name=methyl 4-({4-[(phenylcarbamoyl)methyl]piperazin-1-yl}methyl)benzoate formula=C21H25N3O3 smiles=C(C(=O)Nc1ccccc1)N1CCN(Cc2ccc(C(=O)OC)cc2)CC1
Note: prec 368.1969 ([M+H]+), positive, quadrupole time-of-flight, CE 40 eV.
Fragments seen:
strong (>30%): 149.060 247.145
medium (5-30%): 70.065 97.076 98.084 99.092 121.065 163.076 204.102
weak (<5%): 218.118
Ion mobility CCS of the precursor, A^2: 192.3
